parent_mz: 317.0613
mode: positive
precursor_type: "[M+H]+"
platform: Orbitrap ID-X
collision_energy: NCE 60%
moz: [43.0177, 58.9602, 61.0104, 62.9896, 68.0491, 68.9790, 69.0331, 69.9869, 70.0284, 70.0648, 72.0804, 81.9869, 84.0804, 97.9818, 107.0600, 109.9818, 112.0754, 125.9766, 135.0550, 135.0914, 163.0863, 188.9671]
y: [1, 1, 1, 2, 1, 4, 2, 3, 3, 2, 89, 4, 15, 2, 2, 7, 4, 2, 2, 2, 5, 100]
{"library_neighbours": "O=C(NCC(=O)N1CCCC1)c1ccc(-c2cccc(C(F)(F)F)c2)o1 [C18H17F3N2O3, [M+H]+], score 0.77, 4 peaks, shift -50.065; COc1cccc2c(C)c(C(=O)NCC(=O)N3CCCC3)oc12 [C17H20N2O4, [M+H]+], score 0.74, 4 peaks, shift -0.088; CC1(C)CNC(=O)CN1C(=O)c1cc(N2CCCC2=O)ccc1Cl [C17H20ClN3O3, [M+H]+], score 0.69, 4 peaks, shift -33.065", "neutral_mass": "316.0551", "formula": "C12H16N2O4S2", "precursor_ion": "C12H17N2O4S2+", "smiles": "CS(=O)(=O)c1cc(C(=O)NCC(=O)N2CCCC2)cs1"}
